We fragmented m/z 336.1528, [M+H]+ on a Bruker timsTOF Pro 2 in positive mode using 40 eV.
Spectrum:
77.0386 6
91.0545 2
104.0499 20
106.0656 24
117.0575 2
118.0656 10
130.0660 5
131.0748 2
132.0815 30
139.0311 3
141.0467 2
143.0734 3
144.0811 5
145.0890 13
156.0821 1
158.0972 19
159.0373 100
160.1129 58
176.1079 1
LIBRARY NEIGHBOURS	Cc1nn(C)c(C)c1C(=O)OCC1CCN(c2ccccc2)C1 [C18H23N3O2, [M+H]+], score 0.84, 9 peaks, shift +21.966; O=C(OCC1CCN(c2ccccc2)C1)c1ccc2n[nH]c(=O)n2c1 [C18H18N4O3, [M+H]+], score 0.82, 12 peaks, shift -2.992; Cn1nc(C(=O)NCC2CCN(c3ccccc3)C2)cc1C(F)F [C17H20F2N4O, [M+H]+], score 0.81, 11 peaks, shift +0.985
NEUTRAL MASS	335.1445
FORMULA	C17H19F2N3O2
GROUPS	ester; aniline nitrogen; benzene ring; pyrrolidine; pyrazole
SMILES	Cn1ncc(C(=O)OCC2CCN(c3ccccc3)C2)c1C(F)F
